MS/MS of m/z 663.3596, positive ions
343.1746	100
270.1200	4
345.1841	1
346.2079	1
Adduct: [2M+Na]+
Formula: C16H24N4O3
Fragments: 343.1746 C16H24N4NaO3+
Instrument: Bruker timsTOF Pro 2
Collision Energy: 20/40/60 eV combined
Ccs: 250.4
